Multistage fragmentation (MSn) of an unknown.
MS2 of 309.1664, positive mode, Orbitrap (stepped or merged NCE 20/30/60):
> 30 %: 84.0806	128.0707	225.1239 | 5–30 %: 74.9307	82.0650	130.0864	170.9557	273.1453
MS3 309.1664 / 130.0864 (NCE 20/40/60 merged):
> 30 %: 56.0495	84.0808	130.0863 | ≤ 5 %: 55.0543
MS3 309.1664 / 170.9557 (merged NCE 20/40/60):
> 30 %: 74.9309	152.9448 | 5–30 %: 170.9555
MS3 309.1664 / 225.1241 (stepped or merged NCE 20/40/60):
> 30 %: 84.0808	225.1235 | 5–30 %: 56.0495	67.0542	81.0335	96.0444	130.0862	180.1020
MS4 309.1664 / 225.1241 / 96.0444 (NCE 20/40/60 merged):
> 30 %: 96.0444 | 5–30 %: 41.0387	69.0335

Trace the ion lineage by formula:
C12H25N2O7+, minus C6H13NO5 gives C6H12NO2+
C12H25N2O7+, minus CH8O4 gives C11H17N2O3+, minus C6H11NO2 gives C5H6NO+
1. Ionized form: [M+H]+
2. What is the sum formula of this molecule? C12H24N2O7
3. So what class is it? Carboxylic acids and derivatives / Amino acids, peptides, and analogues
4. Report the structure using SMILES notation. NC(CCCCNCC(=O)C(O)C(O)C(O)CO)C(=O)O
5. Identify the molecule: fructosyl-lysine
